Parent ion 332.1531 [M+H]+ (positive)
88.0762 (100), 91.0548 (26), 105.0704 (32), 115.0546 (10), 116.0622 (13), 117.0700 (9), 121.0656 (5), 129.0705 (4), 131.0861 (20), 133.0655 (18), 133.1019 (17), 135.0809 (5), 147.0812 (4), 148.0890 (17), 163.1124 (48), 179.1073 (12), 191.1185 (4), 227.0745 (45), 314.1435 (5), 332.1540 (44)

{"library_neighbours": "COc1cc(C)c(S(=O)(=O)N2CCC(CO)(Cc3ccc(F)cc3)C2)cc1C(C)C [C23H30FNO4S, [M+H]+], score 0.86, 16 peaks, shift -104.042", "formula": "C15H25NO5S", "fragments": "227.0745 C11H15O3S+; 163.1124 C11H15O+; 88.0762 C4H10NO+", "diagnostic_ions": "91.0548 = benzyl/tropylium", "rdbe": "4", "smiles": "COc1cc(C)c(S(=O)(=O)N(CCO)CCO)cc1C(C)C", "instrument": "Bruker timsTOF Pro 2", "collision_energy": "20/40/60 eV combined", "ccs": "175.2"}
